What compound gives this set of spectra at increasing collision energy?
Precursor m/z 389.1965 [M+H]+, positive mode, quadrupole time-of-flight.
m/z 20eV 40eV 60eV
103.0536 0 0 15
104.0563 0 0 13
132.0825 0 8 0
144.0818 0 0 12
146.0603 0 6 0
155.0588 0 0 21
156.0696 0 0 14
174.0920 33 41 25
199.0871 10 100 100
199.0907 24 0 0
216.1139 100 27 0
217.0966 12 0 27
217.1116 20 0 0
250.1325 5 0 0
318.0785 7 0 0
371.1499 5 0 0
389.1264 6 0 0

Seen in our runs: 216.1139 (C12H14N3O+) tops the low-energy scan, 199.0871 (C12H11N2O+) tops the high-energy scan.
1. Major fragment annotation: 217.0966 C12H13N2O2+, 216.1139 C12H14N3O+, 199.0871 C12H11N2O+, 174.0920 C11H12NO+, 156.0696 C10H8N2+, 155.0588 C10H7N2+, 144.0818 C10H10N+, 103.0536 C8H7+
2. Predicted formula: C23H24N4O2
3. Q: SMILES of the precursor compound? c1cc(C)ccc1-n1nc(C(=O)NC(C)c2ccc3c(c2)CCC(=O)N3)cc1C
